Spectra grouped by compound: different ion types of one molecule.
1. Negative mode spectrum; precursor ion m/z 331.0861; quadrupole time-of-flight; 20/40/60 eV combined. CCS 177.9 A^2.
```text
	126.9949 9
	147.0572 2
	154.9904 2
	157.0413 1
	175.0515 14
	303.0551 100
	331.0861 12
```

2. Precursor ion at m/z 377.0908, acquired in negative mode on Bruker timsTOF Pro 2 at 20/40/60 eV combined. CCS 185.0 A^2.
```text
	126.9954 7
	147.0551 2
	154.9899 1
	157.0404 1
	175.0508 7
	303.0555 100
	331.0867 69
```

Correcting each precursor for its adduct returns 332.0934 from 331.0861 as [M-H]-; 332.0926 from 377.0908 as [M+HCOO]-.
{"formula": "C17H17ClN2O3", "fragments": "from the [M+HCOO]- precursor, 331.0867 C17H16ClN2O3-; 303.0555 C15H12ClN2O3-; 175.0508 C9H7N2O2-; 126.9954 C6H4ClO-", "smiles": "CCOc1cc(Cl)ccc1C(=O)NCc1cccc(C(N)=O)c1", "name": "N-[(3-carbamoylphenyl)methyl]-4-chloro-2-ethoxybenzamide"}
